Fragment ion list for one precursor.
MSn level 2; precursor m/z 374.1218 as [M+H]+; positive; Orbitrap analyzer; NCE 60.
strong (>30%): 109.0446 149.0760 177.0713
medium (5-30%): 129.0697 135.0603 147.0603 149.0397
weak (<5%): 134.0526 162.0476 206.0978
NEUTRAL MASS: 373.1148
PRECURSOR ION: C20H21FNO3S+
FRAGMENTS: 177.0713 C11H10FO+; 149.0760 C10H10F+; 149.0397 C9H6FO+; 147.0603 C10H8F+; 135.0603 C9H8F+; 134.0526 C9H7F+; 129.0697 C10H9+; 109.0446 C7H6F+
DIAGNOSTIC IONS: 109.0446 = fluorobenzyl
FORMULA: C20H20FNO3S
RDBE: 11
CLASS: Organoheterocyclic compounds / Thienopyridines
GROUPS: ester; ketone; tertiary amine; benzene ring; thiophene; aryl fluoride
NAME: Prasugrel
SMILES: c1ccc(F)c(C(C(=O)C2CC2)N2CCc3sc(OC(C)=O)cc3C2)c1
